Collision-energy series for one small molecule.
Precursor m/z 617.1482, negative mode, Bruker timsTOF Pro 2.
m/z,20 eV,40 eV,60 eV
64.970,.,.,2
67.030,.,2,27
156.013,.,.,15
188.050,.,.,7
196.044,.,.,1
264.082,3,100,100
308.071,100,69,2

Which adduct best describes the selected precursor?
[2M-H]-
Can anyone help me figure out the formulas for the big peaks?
156.013 C6H6NO2S-; 67.030 C3H3N2-
State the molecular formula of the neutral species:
C13H15N3O4S
Structure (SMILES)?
OC(=O)c1cccc(S(=O)(=O)NCCCn2cccn2)c1
